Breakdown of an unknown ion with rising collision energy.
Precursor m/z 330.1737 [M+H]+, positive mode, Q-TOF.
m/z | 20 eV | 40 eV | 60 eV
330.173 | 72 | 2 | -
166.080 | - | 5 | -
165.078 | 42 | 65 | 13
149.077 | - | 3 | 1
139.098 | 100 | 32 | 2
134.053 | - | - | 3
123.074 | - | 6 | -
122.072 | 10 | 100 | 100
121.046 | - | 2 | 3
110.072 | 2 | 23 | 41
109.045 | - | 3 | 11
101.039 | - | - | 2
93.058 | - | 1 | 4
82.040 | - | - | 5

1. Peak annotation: 165.078 C7H9N4O+, 122.072 C6H8N3+, 110.072 C5H8N3+, 109.045 C7H6F+
2. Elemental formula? C17H20FN5O
3. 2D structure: O=C(NCc1nnc2n1CCC2)NCC1(c2cccc(F)c2)CC1
